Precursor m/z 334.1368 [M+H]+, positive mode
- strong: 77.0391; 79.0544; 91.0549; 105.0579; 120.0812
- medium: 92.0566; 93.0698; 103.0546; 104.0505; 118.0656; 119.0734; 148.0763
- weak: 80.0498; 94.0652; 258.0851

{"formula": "C17H17F2N3O2", "fragments": "120.0812 C8H10N+; 118.0656 C8H8N+; 103.0546 C8H7+; 79.0544 C6H7+; 77.0391 C6H5+", "rdbe": "10", "smiles": "CC(=O)Nc1cc(F)c(F)cc1NC(=O)c1cccc(N(C)C)c1", "name": "3-(dimethylamino)-N-(2-acetamido-4,5-difluorophenyl)benzamide", "instrument": "Bruker timsTOF Pro 2", "collision_energy": "60 eV", "ccs": "170.7"}
